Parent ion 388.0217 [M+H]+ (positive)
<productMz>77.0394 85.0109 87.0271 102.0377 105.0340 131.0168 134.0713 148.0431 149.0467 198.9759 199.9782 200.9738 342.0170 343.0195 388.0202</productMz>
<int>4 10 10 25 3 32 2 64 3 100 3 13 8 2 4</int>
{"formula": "C15H18BrNO4S", "neutral_losses": "CH2O2 (formic acid (or H2O + CO)) to 342.0170", "diagnostic_ions": "77.0394 = phenyl", "name": "3-[3-(3-bromo-4-methoxyphenyl)propanamido]thiolane-3-carboxylic acid", "smiles": "Brc1cc(CCC(=O)NC2(C(=O)O)CCSC2)ccc1OC", "instrument": "Bruker timsTOF Pro 2", "collision_energy": "stepped 20/40/60 eV", "ccs": "171.0"}
